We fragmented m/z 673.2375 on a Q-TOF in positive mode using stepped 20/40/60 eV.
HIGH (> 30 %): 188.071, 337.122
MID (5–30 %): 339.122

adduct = [2M+H]+
neutral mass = 336.1144
formula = C16H20N2O4S
name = 5-(3-methanesulfonylpyrrolidine-1-carbonyl)-3,3-dimethyl-2,3-dihydro-1H-indol-2-one
smiles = CC1(C)C(=O)Nc2ccc(C(=O)N3CCC(S(C)(=O)=O)C3)cc21
